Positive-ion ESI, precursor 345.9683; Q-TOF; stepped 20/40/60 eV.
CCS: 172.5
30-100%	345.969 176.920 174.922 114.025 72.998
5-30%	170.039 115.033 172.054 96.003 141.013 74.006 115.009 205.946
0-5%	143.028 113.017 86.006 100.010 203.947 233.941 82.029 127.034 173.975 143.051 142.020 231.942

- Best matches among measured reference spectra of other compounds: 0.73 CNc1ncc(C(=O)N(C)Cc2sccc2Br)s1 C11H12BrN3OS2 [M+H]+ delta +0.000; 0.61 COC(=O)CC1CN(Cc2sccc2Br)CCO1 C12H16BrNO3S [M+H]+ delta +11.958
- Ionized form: [M+H]+
- Mass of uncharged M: 344.9605
- Candidate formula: C11H12BrN3OS2
- Can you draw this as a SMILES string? CNc1ncc(C(=O)N(C)Cc2cc(Br)cs2)s1
- Assigned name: N-[(4-bromothiophen-2-yl)methyl]-N-methyl-2-(methylamino)-1,3-thiazole-5-carboxamide
